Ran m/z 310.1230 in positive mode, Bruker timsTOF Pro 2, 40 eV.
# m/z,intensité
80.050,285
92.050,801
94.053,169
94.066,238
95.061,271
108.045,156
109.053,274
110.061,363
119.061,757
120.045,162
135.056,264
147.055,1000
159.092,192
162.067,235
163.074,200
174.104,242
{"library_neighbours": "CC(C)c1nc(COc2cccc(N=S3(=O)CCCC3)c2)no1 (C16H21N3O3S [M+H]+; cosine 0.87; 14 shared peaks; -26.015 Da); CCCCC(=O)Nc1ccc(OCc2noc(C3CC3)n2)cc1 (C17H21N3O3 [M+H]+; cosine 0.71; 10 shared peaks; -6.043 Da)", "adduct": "[M+H]+", "formula": "C14H19N3O3S", "groups": "benzene ring", "smiles": "CC(C)c1nc(COc2cccc(N=S(C)(C)=O)c2)no1"}
